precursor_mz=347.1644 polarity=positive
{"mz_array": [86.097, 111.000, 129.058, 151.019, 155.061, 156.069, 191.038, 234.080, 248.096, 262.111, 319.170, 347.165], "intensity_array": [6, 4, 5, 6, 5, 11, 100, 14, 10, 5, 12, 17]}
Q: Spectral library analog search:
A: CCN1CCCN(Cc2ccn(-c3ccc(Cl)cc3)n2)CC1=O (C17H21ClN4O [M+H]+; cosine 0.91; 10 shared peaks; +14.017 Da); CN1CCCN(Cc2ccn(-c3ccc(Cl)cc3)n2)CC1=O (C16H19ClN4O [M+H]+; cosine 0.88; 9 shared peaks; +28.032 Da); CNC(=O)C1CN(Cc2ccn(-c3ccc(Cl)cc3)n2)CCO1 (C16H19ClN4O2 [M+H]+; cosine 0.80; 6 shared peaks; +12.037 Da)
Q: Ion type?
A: [M+H]+
Q: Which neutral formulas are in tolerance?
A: C18H23ClN4O (+3.1 ppm), C12H24F2N2O7 (+5.7 ppm), C15H27ClN4OS (-6.6 ppm), C14H29F2O3PS (+8.1 ppm), C18H28F2S2 (-8.5 ppm); 66 CHNOPSFCl formulas within 10 ppm
Q: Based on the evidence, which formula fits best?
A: C18H23ClN4O
Q: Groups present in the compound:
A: lactam; tertiary amine; benzene ring; pyrazole; aryl chloride
Q: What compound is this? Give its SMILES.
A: CCCN1CCCN(Cc2ccn(-c3ccc(Cl)cc3)n2)CC1=O
Q: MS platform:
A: Bruker timsTOF Pro 2
Q: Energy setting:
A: stepped 20/40/60 eV
Q: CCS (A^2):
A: 183.0
